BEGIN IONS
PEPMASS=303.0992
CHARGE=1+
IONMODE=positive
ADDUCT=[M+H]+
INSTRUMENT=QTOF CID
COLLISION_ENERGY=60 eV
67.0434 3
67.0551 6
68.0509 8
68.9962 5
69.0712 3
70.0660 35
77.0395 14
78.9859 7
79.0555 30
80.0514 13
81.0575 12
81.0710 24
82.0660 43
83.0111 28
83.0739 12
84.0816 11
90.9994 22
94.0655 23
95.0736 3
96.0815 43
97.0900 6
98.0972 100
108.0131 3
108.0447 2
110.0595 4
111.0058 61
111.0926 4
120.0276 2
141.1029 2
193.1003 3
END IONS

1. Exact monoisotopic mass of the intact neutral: 302.0912
2. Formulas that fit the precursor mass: C18H13F3O (+0.2 ppm), C10H17F3N2O3S (+2.4 ppm), C12H18N2O5S (-5.7 ppm); 53 CHNOPSFCl formulas within 10 ppm
3. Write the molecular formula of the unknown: C10H17F3N2O3S
4. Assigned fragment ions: 111.0058 C3H2F3O+, 98.0972 C6H12N+, 96.0815 C6H10N+
5. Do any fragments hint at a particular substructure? 84.0816 = tetrahydropyridinium (piperidine type)
6. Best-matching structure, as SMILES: CS(=O)(=O)NCC1CCCN(C(=O)CC(F)(F)F)C1
